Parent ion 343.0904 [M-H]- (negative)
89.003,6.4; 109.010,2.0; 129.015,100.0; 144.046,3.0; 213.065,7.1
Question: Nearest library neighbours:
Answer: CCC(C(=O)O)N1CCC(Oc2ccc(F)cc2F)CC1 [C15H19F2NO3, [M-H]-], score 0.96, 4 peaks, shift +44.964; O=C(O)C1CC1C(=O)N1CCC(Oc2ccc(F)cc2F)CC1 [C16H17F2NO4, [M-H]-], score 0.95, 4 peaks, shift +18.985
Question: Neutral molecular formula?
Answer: C18H14F2N2O3
Question: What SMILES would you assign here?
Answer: c1c(OCCNC(=O)c2cc3ccccc3c(=O)[nH]2)ccc(F)c1F
Question: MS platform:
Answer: Bruker timsTOF Pro 2
Question: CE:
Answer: stepped 20/40/60 eV
Question: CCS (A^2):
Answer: 255.8
